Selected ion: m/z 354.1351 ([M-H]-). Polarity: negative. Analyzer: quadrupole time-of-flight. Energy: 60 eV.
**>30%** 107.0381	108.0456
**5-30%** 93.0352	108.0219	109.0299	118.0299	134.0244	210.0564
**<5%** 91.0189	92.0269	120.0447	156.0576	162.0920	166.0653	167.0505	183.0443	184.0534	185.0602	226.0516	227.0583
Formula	C20H21NO5
Smiles	CCOc1ccccc1Oc1ccccc1C(=O)N1CCC(C(=O)O)C1
